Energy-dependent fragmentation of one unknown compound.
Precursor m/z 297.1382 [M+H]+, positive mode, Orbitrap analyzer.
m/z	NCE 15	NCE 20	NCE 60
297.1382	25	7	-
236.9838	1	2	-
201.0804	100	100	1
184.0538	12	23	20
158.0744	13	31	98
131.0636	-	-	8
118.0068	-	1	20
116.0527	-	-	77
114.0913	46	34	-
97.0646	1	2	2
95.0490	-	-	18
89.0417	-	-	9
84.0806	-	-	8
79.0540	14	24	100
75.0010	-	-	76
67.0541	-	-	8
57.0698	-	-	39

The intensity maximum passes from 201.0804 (C7H13N4OS+) at low energy to 79.0540 (C6H7+) at high energy.
Annotated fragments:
201.0804 C7H13N4OS+; 184.0538 C7H10N3OS+; 158.0744 C6H12N3S+; 114.0913 C6H12NO+; 95.0490 C6H7O+; 79.0540 C6H7+; 57.0698 C4H9+
State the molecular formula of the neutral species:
C13H20N4O2S
Record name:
3-(3-tert-butyl-1,2,4-thiadiazol-5-yl)-1-[(1S,4R)-4-(hydroxymethyl)cyclopent-2-en-1-yl]urea
Structural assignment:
CC(C)(C)c1nsc(NC(=O)NC2C=CC(CO)C2)n1
